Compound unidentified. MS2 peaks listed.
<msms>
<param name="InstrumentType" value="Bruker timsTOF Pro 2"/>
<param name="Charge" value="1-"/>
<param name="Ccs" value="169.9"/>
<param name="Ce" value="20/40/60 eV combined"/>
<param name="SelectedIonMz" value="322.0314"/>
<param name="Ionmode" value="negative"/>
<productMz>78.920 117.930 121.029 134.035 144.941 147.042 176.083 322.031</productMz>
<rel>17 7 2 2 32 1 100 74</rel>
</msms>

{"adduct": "[M-H]-", "fragments": "176.083 C9H10N3O-, 144.941 C3H2BrN2-, 78.920 Br-", "formula": "C12H14BrN5O", "smiles": "c1(Br)cn[nH]c1C(=O)Nc1cc(C2CCCC2)[nH]n1"}
